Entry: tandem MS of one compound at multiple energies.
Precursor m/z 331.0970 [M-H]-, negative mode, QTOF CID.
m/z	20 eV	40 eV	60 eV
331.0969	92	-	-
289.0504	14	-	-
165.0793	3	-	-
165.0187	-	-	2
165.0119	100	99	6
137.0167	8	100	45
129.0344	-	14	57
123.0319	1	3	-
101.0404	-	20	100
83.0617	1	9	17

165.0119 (C9H6ClO-) rules the low-energy spectrum, and 101.0404 (C8H5-) rules the high-energy one.
Interpreted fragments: 289.0504 C13H10ClN4O2-; 165.0119 C9H6ClO-; 137.0167 C8H6Cl-; 129.0344 C9H5O-; 101.0404 C8H5-
Which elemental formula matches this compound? C16H17ClN4O2
Inferred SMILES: C(NC(=O)c1oc2ccc(Cl)cc2c1C)c1nncn1C(C)C
Substance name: 5-chloro-3-methyl-N-{[4-(propan-2-yl)-4H-1,2,4-triazol-3-yl]methyl}-1-benzofuran-2-carboxamide
